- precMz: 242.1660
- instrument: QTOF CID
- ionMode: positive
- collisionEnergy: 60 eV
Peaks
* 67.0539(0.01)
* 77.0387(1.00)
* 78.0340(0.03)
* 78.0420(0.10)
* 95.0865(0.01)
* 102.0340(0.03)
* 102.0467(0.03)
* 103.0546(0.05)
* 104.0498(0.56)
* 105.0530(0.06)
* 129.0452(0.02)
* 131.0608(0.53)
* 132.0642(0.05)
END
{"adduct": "[M+H]+", "neutral_mass": "241.1579", "formula": "C15H19N3", "fragments": "131.0608 C8H7N2+; 102.0340 C7H4N+; 77.0387 C6H5+", "smiles": "c1ccc2c(CN3CCCC3C3CC3)n[nH]c2c1", "name": "3-[(2-cyclopropylpyrrolidin-1-yl)methyl]-1H-indazole"}
